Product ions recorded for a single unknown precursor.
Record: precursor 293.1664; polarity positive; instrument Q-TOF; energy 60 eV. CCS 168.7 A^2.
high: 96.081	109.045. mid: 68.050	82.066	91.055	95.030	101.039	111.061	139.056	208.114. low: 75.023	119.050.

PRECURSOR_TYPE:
[M+H]+
Which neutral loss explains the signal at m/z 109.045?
C9H16N2O2
Characteristic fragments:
109.045 = fluorobenzyl
Predicted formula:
C16H21FN2O2
How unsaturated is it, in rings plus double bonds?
7
Enter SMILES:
O=C(NC1CC1)C1CCCN1CCOc1cccc(F)c1
